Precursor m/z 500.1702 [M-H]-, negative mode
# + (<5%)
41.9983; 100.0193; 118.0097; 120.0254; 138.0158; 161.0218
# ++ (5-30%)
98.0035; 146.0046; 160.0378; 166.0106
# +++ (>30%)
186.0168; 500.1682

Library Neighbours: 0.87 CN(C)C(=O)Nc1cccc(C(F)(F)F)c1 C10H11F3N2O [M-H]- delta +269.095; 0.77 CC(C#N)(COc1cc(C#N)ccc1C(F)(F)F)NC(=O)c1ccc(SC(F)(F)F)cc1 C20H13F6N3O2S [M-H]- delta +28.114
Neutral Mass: 501.1776
Formula: C28H22F3N5O
Diagnostic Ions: 41.9983 = cyanate
Smiles: Cc1ccc(C(=O)Nc2cccc(C(F)(F)F)c2)cc1-c1ccc2c(-c3cnn(C4CC4)c3)n[nH]c2c1
Name: FGFR1/DDR2 inhibitor 1
Instrument: Orbitrap ID-X, MSn scans merged into one pseudo-MS2
Collision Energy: NCE 20/40/60 merged
